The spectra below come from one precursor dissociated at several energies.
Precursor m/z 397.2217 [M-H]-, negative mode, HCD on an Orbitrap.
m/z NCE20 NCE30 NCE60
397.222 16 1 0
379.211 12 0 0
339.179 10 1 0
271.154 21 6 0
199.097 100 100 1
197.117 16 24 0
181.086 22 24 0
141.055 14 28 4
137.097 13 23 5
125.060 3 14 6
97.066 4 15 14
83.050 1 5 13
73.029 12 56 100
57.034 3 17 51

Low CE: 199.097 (C10H15O4-) most intense. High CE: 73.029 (C3H5O2-) most intense.
FORMULA: C21H34O7
SMILES: CCC(CC1CCC(C(C)C(=O)O)O1)OC(=O)C(C)C1CCC(CC(C)=O)O1
